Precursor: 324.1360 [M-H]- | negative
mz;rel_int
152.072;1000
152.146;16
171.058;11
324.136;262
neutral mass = 325.1426
candidate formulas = C10H21ClFN7O2 (+1.1 ppm), C18H19N3O3 (+2.0 ppm), C10H20F5N3O3 (+2.4 ppm), C15H26ClF2NS (-3.0 ppm); 38 CHNOPSFCl formulas within 10 ppm
formula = C18H19N3O3
fragments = 152.072 C8H10NO2-
groups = amide; imide; nitrile; benzene ring
name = N-(3-cyanophenyl)-3-(1,3-dioxo-octahydro-1H-isoindol-2-yl)propanamide
smiles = N#Cc1cccc(NC(=O)CCN2C(=O)C3CCCCC3C2=O)c1
instrument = Bruker timsTOF Pro 2
collision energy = stepped 20/40/60 eV
ccs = 175.3
